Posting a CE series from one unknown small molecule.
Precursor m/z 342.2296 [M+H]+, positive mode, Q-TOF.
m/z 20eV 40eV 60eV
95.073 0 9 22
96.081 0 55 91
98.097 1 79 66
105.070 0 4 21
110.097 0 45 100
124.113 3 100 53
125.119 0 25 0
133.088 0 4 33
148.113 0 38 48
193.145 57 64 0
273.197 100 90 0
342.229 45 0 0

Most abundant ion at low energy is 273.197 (C17H25N2O+); at high energy it is 110.097 (C7H12N+).
{"fragments": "273.197 C17H25N2O+, 193.145 C10H17N4+, 148.113 C10H14N+, 133.088 C9H11N+, 124.113 C8H14N+, 110.097 C7H12N+, 105.070 C8H9+, 98.097 C6H12N+", "formula": "C19H27N5O", "smiles": "c1(C)cccc(C)c1NC(=O)C(C)N1CCC(Cn2ccnn2)CC1"}
